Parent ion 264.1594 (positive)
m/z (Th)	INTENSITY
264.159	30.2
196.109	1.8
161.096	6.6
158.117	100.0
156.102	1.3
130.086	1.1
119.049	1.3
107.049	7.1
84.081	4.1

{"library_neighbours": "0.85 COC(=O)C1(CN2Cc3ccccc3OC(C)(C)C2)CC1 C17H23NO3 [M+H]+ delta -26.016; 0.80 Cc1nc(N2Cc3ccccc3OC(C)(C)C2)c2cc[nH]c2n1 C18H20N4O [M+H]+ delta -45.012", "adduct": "[M+H]+", "formula": "C15H21NO3", "smiles": "c1cccc2c1OC(C)(C)CN(CC(=O)OCC)C2", "instrument": "Orbitrap ID-X", "collision_energy": "20% (normalized)"}
